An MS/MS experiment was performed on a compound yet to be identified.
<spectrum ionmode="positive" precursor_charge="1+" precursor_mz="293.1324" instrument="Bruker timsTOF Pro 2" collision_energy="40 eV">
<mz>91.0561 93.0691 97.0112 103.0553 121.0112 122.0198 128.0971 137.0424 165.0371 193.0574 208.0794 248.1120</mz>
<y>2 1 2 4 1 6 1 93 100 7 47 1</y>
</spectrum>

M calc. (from [M+H]+): 293.1324 - 1.0073 = 292.1251 Da
Searched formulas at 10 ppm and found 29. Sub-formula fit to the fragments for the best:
C15H20N2O2S +2.0 ppm, 99%
C12H18F2N2O4 +5.7 ppm, 95%
C8H17FN8OS +7.2 ppm, 99%
C8H20F3N4O2P -8.5 ppm, 94%
C15H17FN2O3 +9.6 ppm, 96%
Result: C15H20N2O2S (+2.0 ppm, RDBE 7). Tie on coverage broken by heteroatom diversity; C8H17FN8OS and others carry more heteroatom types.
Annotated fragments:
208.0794 C11H14NOS+, loss of C4H7NO
193.0574 C10H11NOS+, loss of C5H10NO
165.0371 C9H9OS+, loss of C6H12N2O
137.0424 C8H9S+, loss of C7H12N2O2
122.0198 C7H6S+, loss of C8H15N2O2
Answer: 3-ethyl-4-[2-methyl-5-(methylsulfanyl)benzoyl]piperazin-2-one; C15H20N2O2S; CCC1C(=O)NCCN1C(=O)c1cc(SC)ccc1C
